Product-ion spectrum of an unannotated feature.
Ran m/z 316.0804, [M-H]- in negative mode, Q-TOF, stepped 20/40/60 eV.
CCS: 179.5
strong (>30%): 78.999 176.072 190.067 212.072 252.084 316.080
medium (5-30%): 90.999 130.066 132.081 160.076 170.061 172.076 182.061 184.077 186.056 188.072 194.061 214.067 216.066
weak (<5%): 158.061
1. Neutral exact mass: 317.0875
2. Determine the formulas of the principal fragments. 252.084 C13H12F2NO2-; 216.066 C12H10NO3-; 212.072 C13H10NO2-; 184.077 C12H10NO-; 176.072 C10H10NO2-; 170.061 C11H8NO-; 160.076 C10H10NO-; 130.066 C9H8N-
3. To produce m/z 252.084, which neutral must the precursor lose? CHFO2
4. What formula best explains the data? C14H14F3NO4
5. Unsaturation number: 7
6. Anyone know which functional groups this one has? carboxylic acid; amide; benzene ring; trifluoromethyl
7. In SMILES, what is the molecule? O=C(O)C1Cc2ccccc2CN1C(=O)COCC(F)(F)F
8. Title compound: 2-[2-(2,2,2-trifluoroethoxy)acetyl]-1,2,3,4-tetrahydroisoquinoline-3-carboxylic acid
